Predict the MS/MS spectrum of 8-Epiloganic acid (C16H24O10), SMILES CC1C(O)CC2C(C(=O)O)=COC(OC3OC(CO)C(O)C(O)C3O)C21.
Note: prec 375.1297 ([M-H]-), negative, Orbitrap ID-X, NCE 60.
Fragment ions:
# High (above 30% of base peak)
59.0132 / 69.0339 / 71.0132 / 95.0496 / 151.0756
# Mid (5-30%)
57.0340 / 85.0288 / 89.0238 / 101.0237 / 107.0496 / 113.0237 / 169.0862
# Low (below 5%)
55.0183 / 99.0444 / 125.0601 / 133.0652
